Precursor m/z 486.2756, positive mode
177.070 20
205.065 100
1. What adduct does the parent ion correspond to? [M+H]+
2. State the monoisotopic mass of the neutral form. 485.2678
3. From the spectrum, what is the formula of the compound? C30H35N3O3
4. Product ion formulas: 205.065 C15H9O+, 177.070 C14H9+
5. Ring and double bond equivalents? 15
6. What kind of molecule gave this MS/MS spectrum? Anthracenes / Anthracenecarboxylic acids and derivatives
7. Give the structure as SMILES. C1(C(=O)N2CCOCC2)CCCN(C2CCN(C(=O)c3c4ccccc4cc4ccccc34)CC2)C1
8. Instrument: Orbitrap ID-X
9. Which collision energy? 60% (normalized)
